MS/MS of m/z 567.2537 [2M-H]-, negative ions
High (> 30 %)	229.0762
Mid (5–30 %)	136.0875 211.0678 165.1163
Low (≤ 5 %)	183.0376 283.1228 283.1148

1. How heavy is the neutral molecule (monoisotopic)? 284.1307
2. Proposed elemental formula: C12H20N4O2S
3. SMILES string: C=CCCS(=O)(=O)NCc1nnc(C2CCC2)n1C
4. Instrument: Bruker timsTOF Pro 2
5. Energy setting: 60 eV
